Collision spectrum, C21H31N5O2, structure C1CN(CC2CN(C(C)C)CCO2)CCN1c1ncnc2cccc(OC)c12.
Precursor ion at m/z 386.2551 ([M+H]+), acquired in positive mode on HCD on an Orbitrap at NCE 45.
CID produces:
| m/z | rel. int. | ion |
|---|---|---|
| 202.0975 | 100 | C11H12N3O+ |
| 187.0741 | 17 | C10H9N3O+ |
| 142.1226 | 15 | C8H16NO+ |
| 84.0807 | 14 | C5H10N+ |
| 161.0710 | 6 | C9H9N2O+ |
| 56.0494 | 5 | C3H6N+ |
| 99.0916 | 4 | C5H11N2+ |
| 228.1134 | 4 | C13H14N3O+ |
| 386.2552 | 3 | C21H32N5O2+ |
| 100.0756 | 3 | C5H10NO+ |
| 176.0820 | 3 | C9H10N3O+ |
| 116.1069 | 2 | C6H14NO+ |
| 58.0651 | 2 | C3H8N+ |
| 259.1555 | 2 | C14H19N4O+ |
| 188.0819 | 2 | C10H10N3O+ |
